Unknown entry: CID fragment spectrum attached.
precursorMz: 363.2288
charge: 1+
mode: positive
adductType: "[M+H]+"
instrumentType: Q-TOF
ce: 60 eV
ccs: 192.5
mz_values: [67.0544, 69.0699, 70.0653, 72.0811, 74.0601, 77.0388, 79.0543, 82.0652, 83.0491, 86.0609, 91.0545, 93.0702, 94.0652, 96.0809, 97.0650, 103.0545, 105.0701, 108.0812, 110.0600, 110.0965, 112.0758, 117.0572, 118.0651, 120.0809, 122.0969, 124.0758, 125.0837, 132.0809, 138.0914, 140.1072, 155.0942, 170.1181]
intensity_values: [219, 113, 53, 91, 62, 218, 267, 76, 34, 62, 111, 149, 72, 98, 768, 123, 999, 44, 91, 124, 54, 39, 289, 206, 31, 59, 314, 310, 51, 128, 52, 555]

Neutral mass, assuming [M+H]+: 363.2288 - 1.0073 = 362.2215 Da.
The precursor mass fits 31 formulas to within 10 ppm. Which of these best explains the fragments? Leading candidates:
C20H30N2O4 +2.7 ppm, 99%
C18H27FN6O -4.2 ppm, 89%
C13H27FN8O3 +6.9 ppm, 87%
C15H28F2N6O2 -7.3 ppm, 87%
The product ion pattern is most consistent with C20H30N2O4 (mass error +2.7 ppm, RDBE 7).
With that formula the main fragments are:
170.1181 C9H16NO2+, loss of C11H15NO2
132.0809 C9H10N+, loss of C11H21NO4
125.0837 C7H11NO+, loss of C13H20NO3
118.0651 C8H8N+, loss of C12H23NO4
105.0701 C8H9+, loss of C12H22N2O4
97.0650 C6H9O+, loss of C14H22N2O3
79.0543 C6H7+, loss of C14H24N2O4
Interpreted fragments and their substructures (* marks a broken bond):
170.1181 *CN1CCOC2(CCOCC2)C1
118.0651 *Cc1ccccc1CN*
105.0701 *Cc1ccccc1C*
97.0650 *CC1(*)CCOCC1
Here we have 2-{1,9-dioxa-4-azaspiro[5.5]undecan-4-yl}-N-{[2-(ethoxymethyl)phenyl]methyl}acetamide, C20H30N2O4, whose SMILES is CCOCc1ccccc1CNC(=O)CN1CCOC2(CCOCC2)C1.
